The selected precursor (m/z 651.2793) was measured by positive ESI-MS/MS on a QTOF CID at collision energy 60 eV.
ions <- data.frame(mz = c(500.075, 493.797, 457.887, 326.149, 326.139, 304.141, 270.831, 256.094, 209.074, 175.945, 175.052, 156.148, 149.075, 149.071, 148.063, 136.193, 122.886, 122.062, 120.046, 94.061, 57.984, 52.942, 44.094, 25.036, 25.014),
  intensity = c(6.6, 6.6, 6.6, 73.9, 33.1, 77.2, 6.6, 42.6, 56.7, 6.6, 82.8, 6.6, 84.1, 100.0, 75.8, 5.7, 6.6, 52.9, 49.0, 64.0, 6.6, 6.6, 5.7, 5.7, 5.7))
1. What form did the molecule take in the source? [2M+H]+
2. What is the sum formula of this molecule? C14H17F2N5O2
3. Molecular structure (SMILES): c1cc(OC)c(-n2cnnn2)cc1C(=O)N(CC(F)F)C(C)C
